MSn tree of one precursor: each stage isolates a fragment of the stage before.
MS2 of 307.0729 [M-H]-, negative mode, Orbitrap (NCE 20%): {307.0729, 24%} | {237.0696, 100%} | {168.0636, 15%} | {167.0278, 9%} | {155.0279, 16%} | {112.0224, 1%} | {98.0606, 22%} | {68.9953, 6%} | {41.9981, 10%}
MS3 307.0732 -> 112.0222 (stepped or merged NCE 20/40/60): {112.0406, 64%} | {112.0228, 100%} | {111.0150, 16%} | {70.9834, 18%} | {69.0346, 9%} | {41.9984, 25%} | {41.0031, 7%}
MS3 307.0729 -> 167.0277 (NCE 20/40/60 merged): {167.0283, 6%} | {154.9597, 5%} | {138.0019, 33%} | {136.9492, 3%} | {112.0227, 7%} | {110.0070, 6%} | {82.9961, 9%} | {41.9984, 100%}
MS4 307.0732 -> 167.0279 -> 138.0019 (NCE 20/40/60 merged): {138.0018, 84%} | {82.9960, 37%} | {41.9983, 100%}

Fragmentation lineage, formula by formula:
C12H14F3N2O2S- -(C7H8F3NO2)-> C5H6NS-
C12H14F3N2O2S- -(C5H7F3O)-> C7H7N2OS- -(CH3N)-> C6H4NOS-
FORMULA	C12H15F3N2O2S
SMILES	Cc1cscc1NC(=O)N1CCC(O)(C(F)(F)F)CC1
